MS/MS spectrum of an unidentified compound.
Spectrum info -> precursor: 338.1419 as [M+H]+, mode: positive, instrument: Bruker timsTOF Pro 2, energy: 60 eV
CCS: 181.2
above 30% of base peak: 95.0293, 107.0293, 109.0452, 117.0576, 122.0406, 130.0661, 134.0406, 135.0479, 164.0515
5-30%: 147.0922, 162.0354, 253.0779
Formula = C18H16FN5O
Smiles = O=C(c1cn(-c2ccc(F)cc2)nn1)N1CCCC1c1ccccn1
